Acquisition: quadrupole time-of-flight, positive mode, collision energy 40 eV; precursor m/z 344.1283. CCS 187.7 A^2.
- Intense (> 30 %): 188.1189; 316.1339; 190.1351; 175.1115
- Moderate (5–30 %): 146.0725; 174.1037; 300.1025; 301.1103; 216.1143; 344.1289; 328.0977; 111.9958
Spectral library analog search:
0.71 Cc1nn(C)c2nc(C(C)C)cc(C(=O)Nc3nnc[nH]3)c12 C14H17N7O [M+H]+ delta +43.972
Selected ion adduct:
[M+H]+
What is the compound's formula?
C17H18ClN5O
Calculate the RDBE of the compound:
11
Propose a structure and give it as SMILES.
Cc1nn(C)c2nc(C(C)C)cc(C(=O)Nc3ccc(Cl)cn3)c12
